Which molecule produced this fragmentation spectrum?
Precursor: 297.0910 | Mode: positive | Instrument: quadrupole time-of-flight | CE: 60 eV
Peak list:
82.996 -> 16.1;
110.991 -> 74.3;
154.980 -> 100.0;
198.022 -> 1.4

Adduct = [M+H]+
Formula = C13H16N2O4S
Smiles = CC(C)C1C(=O)NCCN1C(=O)c1ccc(C(=O)O)s1
